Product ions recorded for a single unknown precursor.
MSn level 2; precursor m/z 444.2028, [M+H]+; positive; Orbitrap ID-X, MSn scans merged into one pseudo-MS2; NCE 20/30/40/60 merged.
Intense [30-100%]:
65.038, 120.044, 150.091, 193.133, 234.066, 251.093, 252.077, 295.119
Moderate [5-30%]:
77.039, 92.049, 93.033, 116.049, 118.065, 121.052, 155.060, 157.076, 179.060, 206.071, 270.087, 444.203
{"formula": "C25H25N5O3", "smiles": "COc1ccccc1N1CCN(C(=O)c2c[nH]c3c(c(C)nn3-c3ccccc3)c2=O)CC1"}
